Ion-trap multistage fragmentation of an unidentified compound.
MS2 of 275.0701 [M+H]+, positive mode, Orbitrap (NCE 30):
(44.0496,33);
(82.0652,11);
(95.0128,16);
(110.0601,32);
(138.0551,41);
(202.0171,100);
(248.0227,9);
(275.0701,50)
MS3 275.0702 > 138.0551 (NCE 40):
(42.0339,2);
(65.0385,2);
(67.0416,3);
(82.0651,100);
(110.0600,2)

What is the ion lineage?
C10H15N2O5S+ -(C3H7NO3S)-> C7H8NO2+
Question: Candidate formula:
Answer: C10H14N2O5S
Question: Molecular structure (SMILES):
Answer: CN(C)S(=O)(=O)c1ccc(C(=O)N2CC(O)C2)o1
